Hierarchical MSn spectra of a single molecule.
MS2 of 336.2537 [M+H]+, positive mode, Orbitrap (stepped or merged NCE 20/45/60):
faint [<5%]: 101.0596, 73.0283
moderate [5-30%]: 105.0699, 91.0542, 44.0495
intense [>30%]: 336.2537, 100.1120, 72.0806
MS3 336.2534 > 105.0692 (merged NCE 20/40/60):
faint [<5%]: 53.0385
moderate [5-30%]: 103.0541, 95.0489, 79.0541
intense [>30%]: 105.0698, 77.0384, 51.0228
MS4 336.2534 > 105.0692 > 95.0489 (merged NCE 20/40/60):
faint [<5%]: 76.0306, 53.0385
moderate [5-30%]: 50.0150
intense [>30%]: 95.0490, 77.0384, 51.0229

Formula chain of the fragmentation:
C20H34NO3+ -(C12H25NO3)-> C8H9+
- Give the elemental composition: C20H33NO3
- Canonical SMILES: c1ccccc1C(CC)(CC)C(=O)OCCOCCN(CC)CC
- Which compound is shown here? Oxeladin
